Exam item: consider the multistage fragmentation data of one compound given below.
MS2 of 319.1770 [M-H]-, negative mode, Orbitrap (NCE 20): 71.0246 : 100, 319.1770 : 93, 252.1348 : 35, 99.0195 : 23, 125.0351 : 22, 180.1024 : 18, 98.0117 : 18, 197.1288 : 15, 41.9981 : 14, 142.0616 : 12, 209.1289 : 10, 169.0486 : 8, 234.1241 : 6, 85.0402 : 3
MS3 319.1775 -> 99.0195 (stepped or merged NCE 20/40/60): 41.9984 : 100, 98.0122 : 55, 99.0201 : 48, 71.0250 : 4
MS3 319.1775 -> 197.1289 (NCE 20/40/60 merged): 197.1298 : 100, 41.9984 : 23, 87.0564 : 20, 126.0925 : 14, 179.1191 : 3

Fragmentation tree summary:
C16H23N4O3- -(C6H6N2O)-> C10H17N2O2-
Question: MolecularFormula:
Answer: C16H24N4O3
Question: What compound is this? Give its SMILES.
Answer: CC(NC(=O)C1CCCCC1)C(=O)NCc1nc(C2CC2)no1
Question: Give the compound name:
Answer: 2-(cyclohexylformamido)-N-[(3-cyclopropyl-1,2,4-oxadiazol-5-yl)methyl]propanamide
